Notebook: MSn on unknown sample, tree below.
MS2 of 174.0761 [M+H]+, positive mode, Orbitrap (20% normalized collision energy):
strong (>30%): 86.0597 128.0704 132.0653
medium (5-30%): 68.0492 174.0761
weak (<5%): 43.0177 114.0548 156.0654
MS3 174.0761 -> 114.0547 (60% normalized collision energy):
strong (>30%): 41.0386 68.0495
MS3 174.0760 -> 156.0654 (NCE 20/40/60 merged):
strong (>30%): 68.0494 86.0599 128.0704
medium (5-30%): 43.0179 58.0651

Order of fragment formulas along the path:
C7H12NO4+ -(C2H4O2)-> C5H8NO2+
C7H12NO4+ -(H2O)-> C7H10NO3+
formula: C7H11NO4
class: Organic acids and derivatives > Carboxylic acids and derivatives > Amino acids, peptides, and analogues
smiles: OC(=O)C1CC(O)CN1C(C)=O
